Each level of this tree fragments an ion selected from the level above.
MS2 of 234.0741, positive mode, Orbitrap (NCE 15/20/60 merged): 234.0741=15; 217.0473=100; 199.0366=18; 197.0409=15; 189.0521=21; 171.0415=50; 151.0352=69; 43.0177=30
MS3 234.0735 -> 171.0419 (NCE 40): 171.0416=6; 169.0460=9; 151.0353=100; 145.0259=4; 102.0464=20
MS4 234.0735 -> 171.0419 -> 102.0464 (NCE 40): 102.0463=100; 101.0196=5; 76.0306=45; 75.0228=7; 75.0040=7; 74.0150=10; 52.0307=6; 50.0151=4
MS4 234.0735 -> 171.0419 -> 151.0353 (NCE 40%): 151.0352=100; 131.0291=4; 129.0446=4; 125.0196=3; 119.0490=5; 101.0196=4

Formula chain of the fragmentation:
C10H11F3NO2+ -(CH5NO2)-> C9H6F3+ -(CF3)-> C8H6+
C10H11F3NO2+ -(CH5NO2)-> C9H6F3+ -(FH)-> C9H5F2+
ADDUCT	[M+H]+
FORMULA	C10H10F3NO2
SMILES	CC(N)(C(=O)O)c1cccc(C(F)(F)F)c1
